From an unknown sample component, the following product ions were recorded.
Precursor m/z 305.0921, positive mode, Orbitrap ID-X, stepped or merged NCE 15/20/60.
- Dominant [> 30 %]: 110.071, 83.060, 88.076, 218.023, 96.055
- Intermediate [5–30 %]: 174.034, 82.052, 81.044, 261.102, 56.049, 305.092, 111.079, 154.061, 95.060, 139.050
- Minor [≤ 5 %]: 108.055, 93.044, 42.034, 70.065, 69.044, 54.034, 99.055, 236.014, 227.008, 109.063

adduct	[M+H]+
formula	C10H16N4O5S
smiles	Cn1nccc1C(NS(=O)(=O)N1CCOCC1)C(=O)O
